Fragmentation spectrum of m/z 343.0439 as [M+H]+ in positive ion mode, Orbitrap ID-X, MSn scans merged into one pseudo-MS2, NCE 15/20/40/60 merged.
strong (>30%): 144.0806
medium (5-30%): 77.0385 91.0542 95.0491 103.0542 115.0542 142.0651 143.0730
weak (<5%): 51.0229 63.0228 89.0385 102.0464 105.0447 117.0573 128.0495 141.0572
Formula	C17H15BrN2O
Smiles	Cc1cc2cc(CNC(=O)c3ccc(Br)cc3)ccc2[nH]1
